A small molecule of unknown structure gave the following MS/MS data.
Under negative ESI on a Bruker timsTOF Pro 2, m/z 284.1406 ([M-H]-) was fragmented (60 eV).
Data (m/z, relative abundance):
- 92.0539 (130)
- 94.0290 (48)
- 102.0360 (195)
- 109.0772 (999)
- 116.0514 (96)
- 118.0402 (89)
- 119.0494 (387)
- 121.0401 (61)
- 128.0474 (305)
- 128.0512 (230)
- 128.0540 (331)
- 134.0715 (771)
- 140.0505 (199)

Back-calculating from [M-H]-, 284.1406 + 1.0073 yields a neutral mass of 285.1479 Da.
formula_candidates=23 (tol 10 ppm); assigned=C16H19N3O2; error=+0.5 ppm; rdbe=9
Peak-by-peak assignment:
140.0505 C10H6N-, loss of C6H12N2O2
134.0715 C7H8N3-, loss of C9H10O2
128.0512 C9H6N-, loss of C7H12N2O2
119.0494 C8H7O-, loss of C8H11N3O
109.0772 C6H9N2-, loss of C10H9NO2
Substructures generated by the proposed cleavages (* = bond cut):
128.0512 *NC1c2ccccc2CC1*
119.0494 *c1ccccc1CC(*)O
109.0772 *c1cc(C(C)C)[nH]n1
We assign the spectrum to N-(2-hydroxy-2,3-dihydro-1H-inden-1-yl)-5-(propan-2-yl)-1H-pyrazole-3-carboxamide, formula C16H19N3O2, SMILES C1c2ccccc2C(NC(=O)c2cc(C(C)C)[nH]n2)C1O.
